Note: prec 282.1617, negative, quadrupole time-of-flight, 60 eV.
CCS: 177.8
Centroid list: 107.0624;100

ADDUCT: [M-H]-
NEUTRAL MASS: 283.1685
CANDIDATE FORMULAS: C17H21N3O (+1.8 ppm), C14H22FN3O2 (-2.2 ppm), C13H27ClFNO2 (-8.7 ppm); 14 CHNOPSFCl formulas within 10 ppm
FORMULA: C17H21N3O
SMILES: CCc1ccc(NC(=O)c2cnc(C)nc2C)cc1CC
NAME: N-(3,4-diethylphenyl)-2,4-dimethylpyrimidine-5-carboxamide
